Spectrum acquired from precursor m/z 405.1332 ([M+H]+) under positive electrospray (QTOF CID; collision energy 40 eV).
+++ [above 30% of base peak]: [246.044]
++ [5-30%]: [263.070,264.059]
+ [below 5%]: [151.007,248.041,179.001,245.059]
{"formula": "C19H21ClN4O4", "smiles": "O=C(O)CC1(NC(=O)c2nc(C3CC3)n(-c3ccccc3Cl)n2)CCOCC1"}
